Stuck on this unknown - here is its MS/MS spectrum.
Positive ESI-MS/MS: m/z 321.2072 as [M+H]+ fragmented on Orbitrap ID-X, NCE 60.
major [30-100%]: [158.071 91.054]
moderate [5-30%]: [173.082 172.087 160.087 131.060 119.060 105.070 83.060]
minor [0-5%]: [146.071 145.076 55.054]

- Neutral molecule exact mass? 320.2001
- Formula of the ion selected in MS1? C20H25N4+
- Which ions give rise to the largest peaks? 172.087 C10H10N3+; 160.087 C9H10N3+; 158.071 C9H8N3+; 91.054 C7H7+; 83.060 C4H7N2+
- Label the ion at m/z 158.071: C9H8N3+
- Which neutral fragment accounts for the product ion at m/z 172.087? C10H15N
- Peaks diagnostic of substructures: 91.054 = benzyl/tropylium
- What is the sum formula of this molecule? C20H24N4
- Total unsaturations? 11
- Detected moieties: secondary amine, benzene ring, pyridine, imidazole
- Structure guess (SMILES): Cc1nccn1-c1ncccc1CNC(c1ccccc1)C(C)C
